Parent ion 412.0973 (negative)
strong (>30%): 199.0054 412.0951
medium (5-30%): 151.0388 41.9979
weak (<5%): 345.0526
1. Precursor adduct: [M-H]-
2. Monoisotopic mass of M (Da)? 413.1045
3. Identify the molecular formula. C20H19N3O5S
4. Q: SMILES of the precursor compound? COC(=O)c1ccc(S(=O)(=O)Nc2ccccc2Cc2nc(C3CC3)no2)cc1
5. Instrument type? Orbitrap ID-X
6. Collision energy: NCE 20%
